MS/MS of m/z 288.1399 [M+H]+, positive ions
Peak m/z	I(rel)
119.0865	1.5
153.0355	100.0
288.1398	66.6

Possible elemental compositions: C17H18FNO2 (+1.6 ppm), C14H19F2NO3 (-2.4 ppm), C12H19ClFN5 (+4.6 ppm), C20H17NO (+5.6 ppm), C9H23ClFN5S (-7.1 ppm); 23 CHNOPSFCl formulas within 10 ppm. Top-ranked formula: C17H18FNO2. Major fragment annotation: 153.0355 C8H6FO2+. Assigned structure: COc1ccc(F)cc1C(=O)Nc1c(C)cc(C)cc1C. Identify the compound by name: 5-fluoro-2-methoxy-N-(2,4,6-trimethylphenyl)benzamide. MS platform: Bruker timsTOF Pro 2. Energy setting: 20 eV. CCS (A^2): 165.7.
